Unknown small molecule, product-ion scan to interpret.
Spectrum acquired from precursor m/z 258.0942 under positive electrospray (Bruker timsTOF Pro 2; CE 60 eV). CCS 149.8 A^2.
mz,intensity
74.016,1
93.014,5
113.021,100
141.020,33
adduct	[M+H]+
neutral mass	257.0863
precursor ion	C12H14F2NO3+
fragments	113.021 C6H3F2+, 93.014 C6H2F+
formula	C12H13F2NO3
rdbe	6
groups	carboxylic acid; amide; benzene ring; aryl fluoride
smiles	CCCN(CC(=O)O)C(=O)c1cccc(F)c1F
